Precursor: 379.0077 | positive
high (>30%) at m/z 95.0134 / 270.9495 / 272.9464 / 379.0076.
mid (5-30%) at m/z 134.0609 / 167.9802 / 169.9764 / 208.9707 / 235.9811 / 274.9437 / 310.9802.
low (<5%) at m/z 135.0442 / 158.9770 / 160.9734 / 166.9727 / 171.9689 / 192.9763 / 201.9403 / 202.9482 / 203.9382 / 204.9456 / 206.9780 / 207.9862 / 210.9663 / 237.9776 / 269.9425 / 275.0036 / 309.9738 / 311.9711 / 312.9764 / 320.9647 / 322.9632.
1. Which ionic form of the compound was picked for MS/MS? [M+H]+
2. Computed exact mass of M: 377.9997
3. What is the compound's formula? C17H12Cl2N2O2S
4. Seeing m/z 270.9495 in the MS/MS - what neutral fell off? C7H8O
5. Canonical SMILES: C=CCN(C(=O)c1ccco1)c1nc(-c2ccc(Cl)c(Cl)c2)cs1
6. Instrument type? Bruker timsTOF Pro 2
7. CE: stepped 20/40/60 eV
8. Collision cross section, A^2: 182.8
